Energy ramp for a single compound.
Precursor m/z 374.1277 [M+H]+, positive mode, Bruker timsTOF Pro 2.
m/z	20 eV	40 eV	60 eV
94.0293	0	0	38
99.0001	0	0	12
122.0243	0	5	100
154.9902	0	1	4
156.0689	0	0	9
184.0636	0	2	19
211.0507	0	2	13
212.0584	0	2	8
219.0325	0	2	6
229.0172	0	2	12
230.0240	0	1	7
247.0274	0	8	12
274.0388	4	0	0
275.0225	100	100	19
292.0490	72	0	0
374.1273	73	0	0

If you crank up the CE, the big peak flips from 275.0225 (C13H8ClN2O3+) to 122.0243 (C6H4NO2+).
{"fragments": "292.0490 C13H11ClN3O3+; 275.0225 C13H8ClN2O3+; 247.0274 C12H8ClN2O2+; 229.0172 C12H6ClN2O+; 211.0507 C12H7N2O2+; 122.0243 C6H4NO2+; 94.0293 C5H4NO+", "formula": "C19H20ClN3O3", "smiles": "O=C(Nc1ccc(Cl)c(C(=O)NC2CCCCC2)c1)c1cc[nH]c(=O)c1"}
